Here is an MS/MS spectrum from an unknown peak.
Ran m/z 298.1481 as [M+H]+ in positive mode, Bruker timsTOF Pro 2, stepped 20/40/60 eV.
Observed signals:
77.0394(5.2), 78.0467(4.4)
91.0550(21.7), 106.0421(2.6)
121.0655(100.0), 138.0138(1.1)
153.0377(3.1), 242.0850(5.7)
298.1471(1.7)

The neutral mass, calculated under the [M+H]+ assumption, is 298.1481 - 1.0073 = 297.1408 Da.
How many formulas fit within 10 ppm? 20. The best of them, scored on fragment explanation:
C15H21ClFN3 +0.1 ppm, 97%
C13H17F2N5O +2.4 ppm, 100%
C15H23NO3S +3.2 ppm, 100%
C12H21F2NO5 +6.9 ppm, 96%
C8H20FN7O2S +8.4 ppm, 100%
Tied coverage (C15H23NO3S / C13H17F2N5O). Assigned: C15H23NO3S | +3.2 ppm | RDBE 5
Assign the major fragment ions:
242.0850 C11H16NO3S+, loss of butene (C4H8)
153.0377 C8H9OS+, loss of C7H15NO2
121.0655 C8H9O+, loss of C7H15NO2S
91.0550 C7H7+, loss of C8H17NO3S; benzyl/tropylium
78.0467 C6H6+, loss of C9H18NO3S
77.0394 C6H5+, loss of C9H19NO3S; phenyl
Putative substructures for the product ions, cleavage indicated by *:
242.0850 *NC(=O)C(C)S(=O)Cc1cccc(OC)c1
121.0655 *Cc1cccc(OC)c1
91.0550 *Cc1cccc(*)c1
78.0467 *c1cccc(*)c1
Match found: C15H23NO3S / CC(C)(C)NC(=O)C(C)S(=O)Cc1cccc(OC)c1
